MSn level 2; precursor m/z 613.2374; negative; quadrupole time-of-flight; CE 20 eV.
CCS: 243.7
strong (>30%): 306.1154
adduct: [2M-H]-
formula: C16H18FNO4
precursor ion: C32H35F2N2O8-
